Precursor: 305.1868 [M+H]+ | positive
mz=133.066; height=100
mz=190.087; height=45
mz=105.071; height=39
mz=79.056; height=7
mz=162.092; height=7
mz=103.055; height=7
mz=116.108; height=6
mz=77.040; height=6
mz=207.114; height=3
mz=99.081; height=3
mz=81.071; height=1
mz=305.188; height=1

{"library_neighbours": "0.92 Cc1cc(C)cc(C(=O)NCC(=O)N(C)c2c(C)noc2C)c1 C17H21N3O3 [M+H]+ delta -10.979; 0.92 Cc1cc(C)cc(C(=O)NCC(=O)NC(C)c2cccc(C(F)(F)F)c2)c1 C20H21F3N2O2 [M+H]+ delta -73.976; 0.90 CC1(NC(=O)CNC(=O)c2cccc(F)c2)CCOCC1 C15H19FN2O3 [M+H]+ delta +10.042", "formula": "C17H24N2O3", "precursor_ion": "C17H25N2O3+", "fragments": "190.087 C11H12NO2+; 133.066 C9H9O+; 105.071 C8H9+", "diagnostic_ions": "77.040 = phenyl", "rdbe": "7", "smiles": "Cc1cc(C)cc(C(=O)NCC(=O)NC2(C)CCOCC2)c1", "instrument": "Bruker timsTOF Pro 2", "collision_energy": "20/40/60 eV combined", "ccs": "182.5"}
